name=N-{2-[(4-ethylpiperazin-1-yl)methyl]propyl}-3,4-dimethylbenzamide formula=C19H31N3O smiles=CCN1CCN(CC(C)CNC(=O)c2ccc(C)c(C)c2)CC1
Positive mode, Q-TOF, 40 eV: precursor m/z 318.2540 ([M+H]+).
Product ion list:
(105.070 8) <C8H9+>|(133.065 100) <C9H9O+>|
(204.139 25) <C13H18NO+>
